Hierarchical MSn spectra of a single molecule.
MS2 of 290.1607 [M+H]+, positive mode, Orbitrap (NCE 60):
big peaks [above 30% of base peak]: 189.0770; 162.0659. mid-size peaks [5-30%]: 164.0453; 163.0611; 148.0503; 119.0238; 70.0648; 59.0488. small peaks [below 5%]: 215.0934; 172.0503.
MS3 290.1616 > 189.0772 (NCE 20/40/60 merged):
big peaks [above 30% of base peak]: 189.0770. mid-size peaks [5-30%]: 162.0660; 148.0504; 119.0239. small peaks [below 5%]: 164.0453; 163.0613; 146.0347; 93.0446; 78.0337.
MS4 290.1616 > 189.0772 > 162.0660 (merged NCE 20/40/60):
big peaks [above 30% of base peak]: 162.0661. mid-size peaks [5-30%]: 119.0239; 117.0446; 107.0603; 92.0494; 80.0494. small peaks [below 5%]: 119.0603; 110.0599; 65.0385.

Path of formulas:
C14H20N5O2+ -(C5H11NO)-> C9H9N4O+ -(CHN)-> C8H8N3O+
{"formula": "C14H19N5O2", "smiles": "C(CN1CCN(c2nccc3c(=O)[nH]cnc23)CC1)OC"}
